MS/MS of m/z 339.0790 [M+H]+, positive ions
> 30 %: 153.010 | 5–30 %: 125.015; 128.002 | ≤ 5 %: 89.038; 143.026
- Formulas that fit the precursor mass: C13H15ClN6OS (+0.2 ppm), C10H18N4O5S2 (-0.4 ppm), C16H16FO5P (-0.6 ppm); 55 CHNOPSFCl formulas within 5 ppm
- What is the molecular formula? C13H15ClN6OS
- Give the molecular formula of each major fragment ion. 153.010 C8H6ClO+; 128.002 C2H2N5S+; 125.015 C7H6Cl+
- Class-specific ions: 125.015 = chlorobenzyl
- Substructures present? amide; benzene ring; aryl chloride
- Compound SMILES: CCCn1nnc(NC(=S)NC(=O)c2ccc(C)cc2Cl)n1
- MS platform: Orbitrap ID-X
- Collision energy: NCE 60%
